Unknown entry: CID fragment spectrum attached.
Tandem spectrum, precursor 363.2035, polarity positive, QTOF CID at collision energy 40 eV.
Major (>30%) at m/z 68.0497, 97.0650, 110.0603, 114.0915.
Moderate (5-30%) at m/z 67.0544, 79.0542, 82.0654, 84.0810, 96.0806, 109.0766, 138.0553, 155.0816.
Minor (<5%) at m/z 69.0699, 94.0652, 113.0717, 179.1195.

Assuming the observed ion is [M+H]+, M is 363.2035 - 1.0073 = 362.1962 Da.
Q: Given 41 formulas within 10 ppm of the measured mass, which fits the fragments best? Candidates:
C11H26N10O2S +0.4 ppm, 100%
C18H26N4O4 +2.3 ppm, 100%
C23H26N2O2 -8.8 ppm, 100%
C14H22N10O2 +9.7 ppm, 100%
Equal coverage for C18H26N4O4 and C23H26N2O2 in the MS/MS; the formula we report is C18H26N4O4 (+2.3 ppm, RDBE 8).
Major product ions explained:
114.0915 C6H12NO+, loss of C12H15N3O3
110.0603 C6H8NO+, loss of C12H19N3O3
97.0650 C6H9O+, loss of C12H18N4O3
68.0497 C4H6N+, loss of C14H21N3O4
67.0544 C5H7+, loss of C13H20N4O4
Assign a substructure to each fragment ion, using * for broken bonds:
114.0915 *NC(*)C1CCOCC1
110.0603 *Cc1c(C)noc1C
97.0650 *C(*)C1CCOCC1
Answer: 2-(3,5-dimethyl-1,2-oxazol-4-yl)-N-[(oxan-4-yl)[3-(propan-2-yl)-1,2,4-oxadiazol-5-yl]methyl]acetamide; C18H26N4O4; Cc1noc(C)c1CC(=O)NC(c1nc(C(C)C)no1)C1CCOCC1
